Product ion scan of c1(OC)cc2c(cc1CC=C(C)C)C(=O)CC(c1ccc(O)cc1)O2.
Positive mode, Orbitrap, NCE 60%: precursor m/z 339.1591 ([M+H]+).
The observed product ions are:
119.0491 : 100 <C8H7O+>
147.0441 : 67 <C9H7O2+>
91.0540 : 65 <C7H7+>
219.1022 : 58 <C13H15O3+>
69.0696 : 54 <C5H9+>
151.0390 : 35 <C8H7O3+>
161.0598 : 19 <C10H9O2+>
95.0490 : 13 <C6H7O+>
107.0489 : 12 <C7H7O+>
123.0440 : 7 <C7H7O2+>
131.0852 : 7 <C10H11+>
177.0551 : 6 <C10H9O3+>
